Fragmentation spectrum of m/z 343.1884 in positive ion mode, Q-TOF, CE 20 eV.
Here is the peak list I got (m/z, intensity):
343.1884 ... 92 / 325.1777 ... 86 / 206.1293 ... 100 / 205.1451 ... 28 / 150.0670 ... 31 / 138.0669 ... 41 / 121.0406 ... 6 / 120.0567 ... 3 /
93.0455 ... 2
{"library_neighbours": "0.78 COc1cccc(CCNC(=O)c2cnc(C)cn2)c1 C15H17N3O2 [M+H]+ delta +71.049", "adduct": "[M+H]+", "formula": "C17H22N6O2", "groups": "amide", "smiles": "Cc1cnc(C(=O)NCC(NC(=O)c2cnc(C)cn2)C(C)C)cn1", "name": "5-methyl-N-{3-methyl-1-[(5-methylpyrazin-2-yl)formamido]butan-2-yl}pyrazine-2-carboxamide"}
